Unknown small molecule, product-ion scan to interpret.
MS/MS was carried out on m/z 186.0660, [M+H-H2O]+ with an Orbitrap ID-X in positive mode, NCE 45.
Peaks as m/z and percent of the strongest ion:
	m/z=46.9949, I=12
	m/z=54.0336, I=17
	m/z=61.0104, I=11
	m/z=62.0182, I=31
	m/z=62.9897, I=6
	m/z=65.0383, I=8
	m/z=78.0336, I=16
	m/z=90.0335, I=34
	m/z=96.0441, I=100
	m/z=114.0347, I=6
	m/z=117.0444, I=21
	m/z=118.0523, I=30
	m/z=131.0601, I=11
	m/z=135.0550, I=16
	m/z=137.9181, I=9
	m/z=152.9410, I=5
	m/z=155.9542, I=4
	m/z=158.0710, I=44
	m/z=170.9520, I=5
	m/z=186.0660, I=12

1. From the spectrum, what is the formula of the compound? C10H9N3O2
2. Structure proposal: Cc1cc(C(=O)O)nn1-c1ccccn1
